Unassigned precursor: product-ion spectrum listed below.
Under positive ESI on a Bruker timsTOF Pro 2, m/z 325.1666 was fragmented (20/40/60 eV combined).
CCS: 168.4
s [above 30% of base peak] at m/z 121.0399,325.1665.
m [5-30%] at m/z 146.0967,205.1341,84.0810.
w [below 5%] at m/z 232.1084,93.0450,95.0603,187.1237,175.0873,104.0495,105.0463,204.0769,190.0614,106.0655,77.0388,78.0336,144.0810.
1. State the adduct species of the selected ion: [M+H]+
2. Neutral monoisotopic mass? 324.1586
3. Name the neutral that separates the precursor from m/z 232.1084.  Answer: C6H7N
4. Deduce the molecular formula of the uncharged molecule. C18H20N4O2
5. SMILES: CN(C(=O)Nc1ccncc1)C1CCCN(c2ccccc2)C1=O
